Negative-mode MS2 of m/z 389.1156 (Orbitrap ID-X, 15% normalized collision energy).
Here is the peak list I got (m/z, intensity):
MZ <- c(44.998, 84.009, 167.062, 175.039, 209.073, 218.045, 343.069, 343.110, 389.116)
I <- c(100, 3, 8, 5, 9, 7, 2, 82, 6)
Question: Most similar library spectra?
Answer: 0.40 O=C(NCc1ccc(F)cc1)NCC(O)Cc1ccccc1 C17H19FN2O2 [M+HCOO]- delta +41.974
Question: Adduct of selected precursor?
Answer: [M+HCOO]-
Question: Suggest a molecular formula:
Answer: C18H17FN2O4
Question: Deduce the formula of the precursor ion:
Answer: C19H18FN2O6-
Question: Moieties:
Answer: alcohol, urea, benzene ring, furan, aryl fluoride
Question: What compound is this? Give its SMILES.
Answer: O=C(NCc1ccc(F)cc1)NCC(O)c1ccc(-c2ccco2)o1
